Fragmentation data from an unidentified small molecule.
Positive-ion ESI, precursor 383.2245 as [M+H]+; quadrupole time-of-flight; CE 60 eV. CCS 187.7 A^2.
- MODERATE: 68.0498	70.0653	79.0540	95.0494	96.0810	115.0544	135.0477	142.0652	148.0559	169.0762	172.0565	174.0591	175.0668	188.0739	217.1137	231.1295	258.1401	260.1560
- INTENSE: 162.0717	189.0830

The [M+H]+ assignment implies a neutral mass of 383.2245 - 1.0073 = 382.2172 Da.
Within 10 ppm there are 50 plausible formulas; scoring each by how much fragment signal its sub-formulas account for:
C22H27FN4O +0.9 ppm, 100%
C19H28F2N4O2 -2.1 ppm, 91%
C20H32FN2O2P -3.5 ppm, 94%
C15H24F2N10 +4.9 ppm, 98%
C17H30N6O2S +5.6 ppm, 97%
NOTE: C22H27FN4O and C15H24F2N10 tie on coverage -> reporting C22H27FN4O (+0.9 ppm, RDBE 11)
Consistent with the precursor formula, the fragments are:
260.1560 C15H19FN3+, loss of C7H9NO
217.1137 C13H14FN2+, loss of C9H14N2O
189.0830 C11H10FN2+, loss of C11H18N2O
175.0668 C10H8FN2+, loss of C12H20N2O
174.0591 C10H7FN2+, loss of C12H21N2O
172.0565 C11H7FN+, loss of C11H21N3O
169.0762 C11H9N2+, loss of C11H19FN2O
96.0810 C6H10N+, loss of C16H18FN3O
70.0653 C4H8N+, loss of C18H20FN3O; pyrrolinium (proline/pyrrolidine immonium)
Result: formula C22H27FN4O, SMILES CC1(C)Cc2c(cnn2-c2ccccc2F)CN(C(=O)C2CC23CCNC3)C1
